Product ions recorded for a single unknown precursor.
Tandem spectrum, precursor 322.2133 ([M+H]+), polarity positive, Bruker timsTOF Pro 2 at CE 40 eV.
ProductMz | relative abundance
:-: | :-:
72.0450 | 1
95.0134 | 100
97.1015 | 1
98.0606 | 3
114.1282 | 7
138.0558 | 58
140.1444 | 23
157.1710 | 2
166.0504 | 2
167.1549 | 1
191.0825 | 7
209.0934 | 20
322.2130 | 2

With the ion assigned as [M+H]+, the free molecule has mass 322.2133 - 1.0073 = 321.2060.
Candidates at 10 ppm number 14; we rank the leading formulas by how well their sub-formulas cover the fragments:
C17H27N3O3 +2.4 ppm, 100%
C12H28ClN7O +5.1 ppm, 100%
C10H27N9OS +0.3 ppm, 56%
Result: C17H27N3O3 (+2.4 ppm, RDBE 6). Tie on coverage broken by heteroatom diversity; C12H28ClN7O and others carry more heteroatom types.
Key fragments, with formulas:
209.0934 C10H13N2O3+, loss of C7H15N
191.0825 C10H11N2O2+, loss of C7H17NO
140.1444 C9H18N+, loss of C8H10N2O3
138.0558 C7H8NO2+, loss of C10H20N2O
95.0134 C5H3O2+, loss of C12H25N3O
Pieces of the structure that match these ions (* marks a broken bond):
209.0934 *CCNC(=O)C(C)NC(=O)c1ccoc1
140.1444 *CCN1CCCC(C)(C)C1
138.0558 *C(C)NC(=O)c1ccoc1
95.0134 *C(=O)c1ccoc1
Assigned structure CC(NC(=O)c1ccoc1)C(=O)NCCN1CCCC(C)(C)C1; molecular formula C17H27N3O3.
